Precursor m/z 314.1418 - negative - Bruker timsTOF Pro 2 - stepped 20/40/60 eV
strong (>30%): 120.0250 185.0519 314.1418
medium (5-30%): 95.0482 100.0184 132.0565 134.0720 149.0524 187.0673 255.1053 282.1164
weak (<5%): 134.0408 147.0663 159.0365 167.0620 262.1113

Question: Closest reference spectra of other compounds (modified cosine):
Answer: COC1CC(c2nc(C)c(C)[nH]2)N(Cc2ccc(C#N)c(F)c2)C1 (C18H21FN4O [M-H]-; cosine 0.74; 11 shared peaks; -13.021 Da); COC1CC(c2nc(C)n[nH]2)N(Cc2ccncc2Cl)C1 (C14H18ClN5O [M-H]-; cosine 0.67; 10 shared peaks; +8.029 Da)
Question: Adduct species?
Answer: [M-H]-
Question: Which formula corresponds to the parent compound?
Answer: C16H18FN5O
Question: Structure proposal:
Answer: COC1CC(c2nc(C)n[nH]2)N(Cc2ccc(C#N)c(F)c2)C1
Question: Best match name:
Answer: 2-fluoro-4-{[(2S,4R)-4-methoxy-2-(3-methyl-1H-1,2,4-triazol-5-yl)pyrrolidin-1-yl]methyl}benzonitrile
